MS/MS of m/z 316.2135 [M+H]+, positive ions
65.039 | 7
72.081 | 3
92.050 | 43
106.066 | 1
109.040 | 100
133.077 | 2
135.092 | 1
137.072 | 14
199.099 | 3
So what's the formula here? C17H25N5O. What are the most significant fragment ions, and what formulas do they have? 199.099 C11H11N4+, 137.072 C7H9N2O+, 109.040 C5H5N2O+, 92.050 C6H6N+, 72.081 C4H10N+. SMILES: CCn1nc(C)cc1C(=O)N(CCN(C)C)Cc1ccccn1. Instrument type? Bruker timsTOF Pro 2. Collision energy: 60 eV. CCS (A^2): 174.3.
